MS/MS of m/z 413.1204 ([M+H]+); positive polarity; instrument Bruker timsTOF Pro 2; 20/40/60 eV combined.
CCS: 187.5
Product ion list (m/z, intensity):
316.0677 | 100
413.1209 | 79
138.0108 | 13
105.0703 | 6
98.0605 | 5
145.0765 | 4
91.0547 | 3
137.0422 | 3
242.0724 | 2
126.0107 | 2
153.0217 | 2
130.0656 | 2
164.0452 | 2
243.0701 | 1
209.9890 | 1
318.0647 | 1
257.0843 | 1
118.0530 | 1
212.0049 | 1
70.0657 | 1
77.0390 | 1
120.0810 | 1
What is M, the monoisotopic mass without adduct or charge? 412.1125
Precursor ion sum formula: C21H22ClN4OS+
Label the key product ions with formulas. 316.0677 C16H15ClN3S+; 105.0703 C8H9+; 98.0605 C5H8NO+
Q: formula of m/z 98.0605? C5H8NO+
Precursor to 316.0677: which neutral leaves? C5H7NO
Give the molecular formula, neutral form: C21H21ClN4OS
Double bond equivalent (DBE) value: 13
What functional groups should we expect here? lactam, thioether, benzene ring, aryl chloride
Canonical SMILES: Cc1ccc(C)c(-n2c(SCC3CCC(=O)N3)nnc2-c2ccccc2Cl)c1
Title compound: 5-({[5-(2-chlorophenyl)-4-(2,5-dimethylphenyl)-4H-1,2,4-triazol-3-yl]sulfanyl}methyl)pyrrolidin-2-one
